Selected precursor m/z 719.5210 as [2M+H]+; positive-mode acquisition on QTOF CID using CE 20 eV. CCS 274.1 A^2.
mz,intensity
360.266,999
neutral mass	359.2573
formula	C21H33N3O2
precursor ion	C42H67N6O4+
fragments	360.266 C21H34N3O2+
